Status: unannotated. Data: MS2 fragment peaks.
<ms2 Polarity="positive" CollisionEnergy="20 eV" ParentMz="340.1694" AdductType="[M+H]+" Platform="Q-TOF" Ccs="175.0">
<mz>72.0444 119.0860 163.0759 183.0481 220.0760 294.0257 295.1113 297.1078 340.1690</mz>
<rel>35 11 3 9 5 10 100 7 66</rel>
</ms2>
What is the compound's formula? C16H25N3O3S. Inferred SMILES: Cc1cc(C)c(S(=O)(=O)N2CCN(C(=O)N(C)C)CC2)c(C)c1. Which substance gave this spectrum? N,N-dimethyl-4-(2,4,6-trimethylbenzenesulfonyl)piperazine-1-carboxamide.
